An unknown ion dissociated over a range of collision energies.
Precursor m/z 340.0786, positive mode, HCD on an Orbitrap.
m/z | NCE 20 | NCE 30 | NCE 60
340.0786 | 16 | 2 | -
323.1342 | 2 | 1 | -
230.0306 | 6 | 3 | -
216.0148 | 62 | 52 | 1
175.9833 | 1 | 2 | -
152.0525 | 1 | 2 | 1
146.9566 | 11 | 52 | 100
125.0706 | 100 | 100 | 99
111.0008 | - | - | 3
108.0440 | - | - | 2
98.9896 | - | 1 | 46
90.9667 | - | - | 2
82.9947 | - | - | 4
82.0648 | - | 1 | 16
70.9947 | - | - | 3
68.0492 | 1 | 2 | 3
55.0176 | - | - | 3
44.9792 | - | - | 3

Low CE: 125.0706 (C6H9N2O+) most intense. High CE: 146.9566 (C4H3O2S2+) most intense.
Anyone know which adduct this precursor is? [M+H]+
What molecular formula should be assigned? C14H17N3O3S2
What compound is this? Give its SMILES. Cc1cc(C)nc(OC2CCN(S(=O)(=O)c3cccs3)C2)n1
